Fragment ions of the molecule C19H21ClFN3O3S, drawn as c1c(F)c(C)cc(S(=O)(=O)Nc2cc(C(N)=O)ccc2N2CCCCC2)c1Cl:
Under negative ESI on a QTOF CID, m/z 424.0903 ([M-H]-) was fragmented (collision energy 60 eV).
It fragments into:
424.092; 15 "C19H20ClFN3O3S-" / 255.081; 36 / 223.069; 7 / 218.130; 76 "C12H16N3O-" / 216.114; 44 "C12H14N3O-" / 212.077; 11 / 206.969; 18 "C7H5ClFO2S-" / 186.069; 9 / 162.068; 13 "C8H8N3O-" / 160.052; 91 "C8H6N3O-" / 159.003; 10 / 150.068; 100 "C7H8N3O-" / 149.060; 7 / 143.007; 29 "C7H5ClF-" / 142.041; 11 "C8H4N3-" / 135.057; 36 / 117.046; 8 "C7H5N2-" / 63.963; 10 "O2S-"
Collision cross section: 193.0
